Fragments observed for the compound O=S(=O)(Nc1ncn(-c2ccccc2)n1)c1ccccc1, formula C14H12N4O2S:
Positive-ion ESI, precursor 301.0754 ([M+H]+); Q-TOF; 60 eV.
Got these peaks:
s, 30-100%: m/z 91.0421
m, 5-30%: m/z 77.0388 [C6H5+] / 104.0499 / 133.0641 / 106.0527 / 105.0452
w, 0-5%: m/z 93.0568 / 118.0533 / 160.0750 / 206.0842 / 119.0607 / 137.0173 / 79.0418
